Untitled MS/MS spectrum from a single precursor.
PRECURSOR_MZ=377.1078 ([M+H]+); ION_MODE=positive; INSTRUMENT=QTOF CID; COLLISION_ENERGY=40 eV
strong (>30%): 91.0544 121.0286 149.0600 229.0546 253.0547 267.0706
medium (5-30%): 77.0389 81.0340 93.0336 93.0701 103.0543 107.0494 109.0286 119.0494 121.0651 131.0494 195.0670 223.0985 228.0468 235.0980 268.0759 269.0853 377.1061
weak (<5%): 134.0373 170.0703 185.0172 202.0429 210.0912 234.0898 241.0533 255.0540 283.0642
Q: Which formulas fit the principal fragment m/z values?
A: 253.0547 C13H9N4S+; 229.0546 C11H9N4S+; 121.0286 C7H5O2+
Q: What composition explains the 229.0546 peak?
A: C11H9N4S+
Q: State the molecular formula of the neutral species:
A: C20H16N4O2S
Q: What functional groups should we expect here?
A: thioether; benzene ring; pyrazole; pyrimidine
Q: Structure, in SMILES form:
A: c1ccc(-n2ncc3c(SCC4COc5ccccc5O4)ncnc32)cc1
